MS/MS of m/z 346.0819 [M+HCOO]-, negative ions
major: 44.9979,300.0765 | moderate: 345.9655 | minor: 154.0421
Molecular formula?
C13H11F4N3O
Peak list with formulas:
300.0765 C13H10F4N3O-
Instrument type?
Orbitrap ID-X
Which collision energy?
NCE 15%
